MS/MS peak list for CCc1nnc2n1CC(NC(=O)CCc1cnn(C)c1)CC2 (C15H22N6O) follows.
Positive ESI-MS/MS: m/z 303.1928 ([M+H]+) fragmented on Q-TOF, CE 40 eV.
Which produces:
productMz=150.103 | I=100.0
productMz=95.061 | I=61.1
productMz=168.113 | I=25.7
productMz=167.130 | I=17.4
productMz=124.088 | I=13.4
productMz=138.104 | I=6.2
productMz=303.193 | I=5.3
productMz=136.087 | I=4.4
productMz=111.080 | I=4.1
productMz=98.072 | I=3.5
productMz=122.071 | I=2.9
productMz=148.088 | I=2.5
productMz=135.079 | I=2.4
productMz=78.034 | I=2.2
productMz=112.087 | I=2.0
Ion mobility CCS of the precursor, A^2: 162.2
